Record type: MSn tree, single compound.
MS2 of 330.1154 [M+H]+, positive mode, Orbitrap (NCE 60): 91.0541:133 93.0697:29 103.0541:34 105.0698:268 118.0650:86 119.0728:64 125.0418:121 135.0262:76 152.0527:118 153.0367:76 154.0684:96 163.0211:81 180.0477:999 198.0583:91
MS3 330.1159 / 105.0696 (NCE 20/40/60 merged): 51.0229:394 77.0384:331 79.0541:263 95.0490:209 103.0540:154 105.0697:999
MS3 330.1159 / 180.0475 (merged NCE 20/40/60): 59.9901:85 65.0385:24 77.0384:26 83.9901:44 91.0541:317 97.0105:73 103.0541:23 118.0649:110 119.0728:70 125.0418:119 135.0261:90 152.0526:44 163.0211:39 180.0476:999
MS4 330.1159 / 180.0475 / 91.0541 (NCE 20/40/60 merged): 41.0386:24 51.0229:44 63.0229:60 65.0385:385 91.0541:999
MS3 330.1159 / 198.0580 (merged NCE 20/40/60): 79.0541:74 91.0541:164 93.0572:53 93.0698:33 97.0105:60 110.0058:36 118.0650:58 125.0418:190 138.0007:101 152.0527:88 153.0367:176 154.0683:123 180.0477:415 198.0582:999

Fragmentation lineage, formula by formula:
C18H20NO3S+, minus C10H11NO3S gives C8H9+
C18H20NO3S+, minus C9H10O2 gives C9H10NOS+, minus C2H3NOS gives C7H7+
C18H20NO3S+, minus C9H8O gives C9H12NO2S+
Q: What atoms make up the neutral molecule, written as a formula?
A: C18H19NO3S
Q: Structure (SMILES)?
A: O=C(CCc1ccccc1)Nc1sc2c(c1C(=O)O)CCCC2
Q: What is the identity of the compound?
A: 2-[(3-phenylpropanoyl)amino]-4,5,6,7-tetrahydro-1-benzothiophene-3-carboxylic acid
